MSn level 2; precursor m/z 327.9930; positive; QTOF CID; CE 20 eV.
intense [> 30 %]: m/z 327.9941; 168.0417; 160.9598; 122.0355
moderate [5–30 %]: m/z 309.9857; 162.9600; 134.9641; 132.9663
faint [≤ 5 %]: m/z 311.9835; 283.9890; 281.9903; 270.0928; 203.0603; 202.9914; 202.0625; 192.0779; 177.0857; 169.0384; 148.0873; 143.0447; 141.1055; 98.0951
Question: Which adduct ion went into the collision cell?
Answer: [M+H]+
Question: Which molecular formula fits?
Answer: C11H10BrN3O4
Question: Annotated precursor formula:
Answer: C11H11BrN3O4+
Question: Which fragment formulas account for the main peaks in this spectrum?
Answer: 309.9857 C11H9BrN3O3+; 168.0417 C6H6N3O3+; 160.9598 C5H6BrO+; 132.9663 C4H6Br+; 122.0355 C5H4N3O+
Question: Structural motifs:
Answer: carboxylic acid, amide, furan, pyrazole, aryl bromide
Question: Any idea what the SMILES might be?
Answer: C(=O)(Nc1ccn(CC(=O)O)n1)c1oc(Br)cc1C
